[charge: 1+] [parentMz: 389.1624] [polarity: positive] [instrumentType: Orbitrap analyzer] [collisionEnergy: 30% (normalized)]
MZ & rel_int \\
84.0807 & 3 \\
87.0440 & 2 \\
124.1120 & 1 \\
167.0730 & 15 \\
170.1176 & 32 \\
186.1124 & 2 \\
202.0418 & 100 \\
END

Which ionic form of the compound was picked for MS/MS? [M+H]+. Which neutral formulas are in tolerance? C21H25ClN2O3 (-0.6 ppm), C11H22F6N4O4 (+1.5 ppm), C15H25F4N2O3P (+3.2 ppm); 55 CHNOPSFCl formulas within 5 ppm. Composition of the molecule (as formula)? C21H25ClN2O3. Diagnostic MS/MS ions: 84.0807 = tetrahydropyridinium (piperidine type). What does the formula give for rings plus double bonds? 10. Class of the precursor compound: Benzenoids > Benzene and substituted derivatives > Benzylethers. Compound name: Bepotastine. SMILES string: O=C(O)CCCN1CCC(OC(c2ccc(Cl)cc2)c2ccccn2)CC1.
